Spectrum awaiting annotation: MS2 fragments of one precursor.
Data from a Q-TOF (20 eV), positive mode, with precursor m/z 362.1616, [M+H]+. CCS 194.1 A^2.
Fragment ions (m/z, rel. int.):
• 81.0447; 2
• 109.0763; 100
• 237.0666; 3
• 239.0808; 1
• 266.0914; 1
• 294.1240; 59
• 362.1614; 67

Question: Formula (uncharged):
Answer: C20H19N5O2
Question: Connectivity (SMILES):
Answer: Cc1noc2nc(-c3ccccc3)cc(C(=O)NCCCn3cccn3)c12
